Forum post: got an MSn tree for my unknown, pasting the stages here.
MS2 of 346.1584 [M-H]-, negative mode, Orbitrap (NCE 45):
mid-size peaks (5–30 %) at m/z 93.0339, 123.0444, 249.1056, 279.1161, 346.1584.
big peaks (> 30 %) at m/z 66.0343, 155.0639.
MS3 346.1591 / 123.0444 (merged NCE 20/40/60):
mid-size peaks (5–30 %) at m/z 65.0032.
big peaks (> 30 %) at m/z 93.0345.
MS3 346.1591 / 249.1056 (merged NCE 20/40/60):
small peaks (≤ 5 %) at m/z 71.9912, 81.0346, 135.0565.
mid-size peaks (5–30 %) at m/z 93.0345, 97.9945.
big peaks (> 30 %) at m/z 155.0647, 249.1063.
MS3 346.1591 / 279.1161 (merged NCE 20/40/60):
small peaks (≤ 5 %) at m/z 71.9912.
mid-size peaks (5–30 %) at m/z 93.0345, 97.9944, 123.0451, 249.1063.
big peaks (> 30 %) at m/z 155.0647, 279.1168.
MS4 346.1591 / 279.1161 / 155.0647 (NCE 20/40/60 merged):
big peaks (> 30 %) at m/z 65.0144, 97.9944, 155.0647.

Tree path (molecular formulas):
C18H24N3O2S-, minus C11H17N3S gives C7H7O2-
C18H24N3O2S-, minus C5H7NO gives C13H17N2OS-
C18H24N3O2S-, minus C4H5N gives C14H19N2O2S-, minus C7H8O2 gives C7H11N2S-
{"formula": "C18H25N3O2S", "smiles": "CC(C)(C)c1csc(NC(=O)CC2(n3cccc3)CCOCC2)n1"}
